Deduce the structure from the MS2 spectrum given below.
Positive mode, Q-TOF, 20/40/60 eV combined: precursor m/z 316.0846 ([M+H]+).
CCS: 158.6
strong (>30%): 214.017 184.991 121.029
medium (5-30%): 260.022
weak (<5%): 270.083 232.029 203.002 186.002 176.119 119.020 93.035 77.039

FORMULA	C13H17NO6S
NAME	2-[N-(butan-2-yl)-1,3-dioxaindane-4-sulfonamido]acetic acid
SMILES	CCC(C)N(CC(=O)O)S(=O)(=O)c1cccc2c1OCO2
